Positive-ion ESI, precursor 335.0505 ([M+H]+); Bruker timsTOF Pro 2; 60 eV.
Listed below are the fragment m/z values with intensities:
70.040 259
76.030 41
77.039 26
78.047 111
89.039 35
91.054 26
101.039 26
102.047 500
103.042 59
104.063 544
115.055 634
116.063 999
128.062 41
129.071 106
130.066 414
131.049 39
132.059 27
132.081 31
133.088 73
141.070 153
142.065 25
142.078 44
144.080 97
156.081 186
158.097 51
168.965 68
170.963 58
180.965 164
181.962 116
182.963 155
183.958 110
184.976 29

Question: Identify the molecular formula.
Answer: C14H15BrN4O
Question: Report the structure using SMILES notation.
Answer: CC(C(=O)NC1(c2ccc(Br)cc2)CC1)n1cncn1
